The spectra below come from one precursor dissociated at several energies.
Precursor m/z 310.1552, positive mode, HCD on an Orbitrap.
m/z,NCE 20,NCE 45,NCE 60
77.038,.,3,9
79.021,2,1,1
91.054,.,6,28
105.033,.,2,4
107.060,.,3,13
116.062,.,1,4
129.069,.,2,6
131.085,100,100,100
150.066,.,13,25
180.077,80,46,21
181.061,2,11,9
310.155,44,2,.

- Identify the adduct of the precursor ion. [M+H]+
- Annotated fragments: 180.077 C8H10N3O2+, 150.066 C7H8N3O+, 131.085 C10H11+, 107.060 C6H7N2+, 91.054 C7H7+
- State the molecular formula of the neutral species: C18H19N3O2
- Canonical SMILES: O=C(NC1CCCc2ccccc21)c1cc2c(nn1)CCOC2
